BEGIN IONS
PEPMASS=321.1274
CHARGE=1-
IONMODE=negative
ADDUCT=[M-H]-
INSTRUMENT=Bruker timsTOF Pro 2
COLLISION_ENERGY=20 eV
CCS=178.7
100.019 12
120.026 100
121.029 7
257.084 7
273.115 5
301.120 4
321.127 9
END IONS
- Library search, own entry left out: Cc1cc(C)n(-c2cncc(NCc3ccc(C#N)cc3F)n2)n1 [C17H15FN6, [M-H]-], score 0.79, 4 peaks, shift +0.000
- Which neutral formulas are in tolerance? C17H15FN6 (+1.4 ppm), C9H22N8OS2 (-3.5 ppm), C8H18F4N6O3 (-9.2 ppm); 47 CHNOPSFCl formulas within 10 ppm
- What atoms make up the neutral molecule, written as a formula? C17H15FN6
- Propose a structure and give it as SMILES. c1(F)ccc(C#N)cc1CNc1ccc(C)c(-n2nnnc2C)c1
